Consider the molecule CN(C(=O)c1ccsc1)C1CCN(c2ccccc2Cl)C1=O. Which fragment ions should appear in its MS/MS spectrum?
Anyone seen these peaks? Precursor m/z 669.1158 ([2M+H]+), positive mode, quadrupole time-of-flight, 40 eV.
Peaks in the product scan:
110.9907:388 [C5H3OS+] / 168.0486:31 [C8H10NOS+] / 188.0742:168 / 205.1013:54 / 335.0617:999 [C16H16ClN2O2S+]
Collision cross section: 238.4
